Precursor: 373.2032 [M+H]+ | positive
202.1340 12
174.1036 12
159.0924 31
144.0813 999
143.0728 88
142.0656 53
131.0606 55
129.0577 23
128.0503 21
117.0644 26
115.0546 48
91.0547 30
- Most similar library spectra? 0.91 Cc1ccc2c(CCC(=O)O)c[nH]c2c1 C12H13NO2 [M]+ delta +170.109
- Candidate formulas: C20H25FN4O2 (-0.6 ppm), C14H33ClN4O3S (-0.7 ppm), C17H29ClF4N2 (+1.0 ppm), C23H24N4O (+2.5 ppm); 60 CHNOPSFCl formulas within 10 ppm
- Based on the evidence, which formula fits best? C23H24N4O
- Main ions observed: 144.0813 C10H10N+, 143.0728 C10H9N+, 142.0656 C10H8N+, 131.0606 C8H7N2+, 115.0546 C9H7+
- Canonical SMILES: Cc1cccc2c(CC(=O)N3CCCN(c4ccccc4C#N)CC3)c[nH]c12
- Instrument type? Bruker timsTOF Pro 2
- Which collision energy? 60 eV
- Collision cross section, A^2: 191.3
